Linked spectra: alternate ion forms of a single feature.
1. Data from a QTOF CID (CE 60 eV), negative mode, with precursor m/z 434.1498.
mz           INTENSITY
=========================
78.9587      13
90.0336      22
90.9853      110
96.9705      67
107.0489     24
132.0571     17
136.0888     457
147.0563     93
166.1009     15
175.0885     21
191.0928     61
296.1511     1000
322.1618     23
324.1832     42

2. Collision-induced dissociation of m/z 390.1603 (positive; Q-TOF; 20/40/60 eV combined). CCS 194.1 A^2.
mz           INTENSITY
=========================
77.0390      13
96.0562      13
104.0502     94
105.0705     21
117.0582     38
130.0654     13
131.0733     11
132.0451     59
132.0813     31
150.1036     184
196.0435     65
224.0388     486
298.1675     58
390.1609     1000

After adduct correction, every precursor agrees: 389.1516 from 434.1498 as [M+HCOO]-; 389.1530 from 390.1603 as [M+H]+.
formula: C18H23N5O3S
fragments: from the [M+H]+ precursor, 224.0388 C10H10NO3S+; 196.0435 C9H10NO2S+; 150.1036 C8H12N3+; 132.0451 C8H6NO+; 104.0502 C7H6N+
smiles: O=C(NCc1nnc2n1CCCCC2)c1cccc(N2CCCS2(=O)=O)c1
